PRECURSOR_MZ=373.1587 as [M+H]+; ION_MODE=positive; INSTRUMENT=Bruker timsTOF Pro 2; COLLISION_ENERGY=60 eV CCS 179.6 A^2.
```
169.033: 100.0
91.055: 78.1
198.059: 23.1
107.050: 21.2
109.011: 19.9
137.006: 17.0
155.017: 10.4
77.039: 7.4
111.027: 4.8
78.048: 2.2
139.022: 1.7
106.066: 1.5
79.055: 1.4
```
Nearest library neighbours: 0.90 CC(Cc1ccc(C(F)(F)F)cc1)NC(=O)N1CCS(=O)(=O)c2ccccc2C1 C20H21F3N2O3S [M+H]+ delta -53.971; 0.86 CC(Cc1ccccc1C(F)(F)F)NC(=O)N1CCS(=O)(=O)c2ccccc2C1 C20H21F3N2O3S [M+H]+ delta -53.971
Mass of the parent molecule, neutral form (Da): 372.1508
What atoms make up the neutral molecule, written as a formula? C20H24N2O3S
Informative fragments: 91.055 = benzyl/tropylium; 77.039 = phenyl
Functional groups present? sulfone; urea; benzene ring
What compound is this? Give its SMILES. c1ccccc1CCC(C)NC(=O)N1CCS(=O)(=O)c2ccccc2C1
